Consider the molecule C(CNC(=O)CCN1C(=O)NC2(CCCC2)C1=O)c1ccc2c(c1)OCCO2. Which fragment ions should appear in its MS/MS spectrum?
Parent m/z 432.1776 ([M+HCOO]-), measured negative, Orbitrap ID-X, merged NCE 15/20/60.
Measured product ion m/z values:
strong (>30%): 153.0662 [C7H9N2O2-] 386.1719 [C20H24N3O5-]
medium (5-30%): 41.9981 [CNO-]
weak (<5%): 44.9977 110.0605 [C6H8NO-]
